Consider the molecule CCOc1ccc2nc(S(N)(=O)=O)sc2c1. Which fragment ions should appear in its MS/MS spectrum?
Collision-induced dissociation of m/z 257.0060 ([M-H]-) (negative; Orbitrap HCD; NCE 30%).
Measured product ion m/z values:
m/z 77.965 [0.36](NO2S-) 148.993 [0.56](C7H3NOS-) 150.001 [0.12](C7H4NOS-) 164.004 [0.12] 178.033 [1.00](C9H8NOS-) 193.044 [0.03]
